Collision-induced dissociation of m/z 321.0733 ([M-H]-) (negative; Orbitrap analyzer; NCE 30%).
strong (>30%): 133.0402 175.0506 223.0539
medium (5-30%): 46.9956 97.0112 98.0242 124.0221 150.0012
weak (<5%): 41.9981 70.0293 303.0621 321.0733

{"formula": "C15H18N2O2S2", "smiles": "CSc1ncccc1C(=O)NCC(C)(O)Cc1ccsc1"}
